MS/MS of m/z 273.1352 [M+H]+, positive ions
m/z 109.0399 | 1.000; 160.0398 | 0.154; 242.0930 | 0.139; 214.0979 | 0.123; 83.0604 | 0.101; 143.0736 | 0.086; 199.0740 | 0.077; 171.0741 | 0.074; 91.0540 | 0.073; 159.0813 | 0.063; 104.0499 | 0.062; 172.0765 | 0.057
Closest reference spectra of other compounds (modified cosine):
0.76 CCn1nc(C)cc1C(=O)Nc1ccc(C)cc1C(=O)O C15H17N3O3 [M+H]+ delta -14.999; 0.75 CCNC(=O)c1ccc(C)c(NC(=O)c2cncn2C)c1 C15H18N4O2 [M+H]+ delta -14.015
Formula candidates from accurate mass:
C9H19F3N4S (-1.2 ppm), C14H16N4O2 (+2.2 ppm), C12H21N2O3P (-3.9 ppm), C6H21ClN8S (-7.0 ppm); 19 CHNOPSFCl formulas within 10 ppm
Which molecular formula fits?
C14H16N4O2
Which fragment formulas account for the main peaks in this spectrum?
242.0930 C13H12N3O2+, 160.0398 C9H6NO2+, 109.0399 C5H5N2O+
Resolved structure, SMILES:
CNC(=O)c1ccc(C)c(NC(=O)c2ccnn2C)c1
Substance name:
1-methyl-N-[2-methyl-5-(methylcarbamoyl)phenyl]-1H-pyrazole-5-carboxamide
MS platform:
Bruker timsTOF Pro 2
Energy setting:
40 eV
CCS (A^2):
166.3
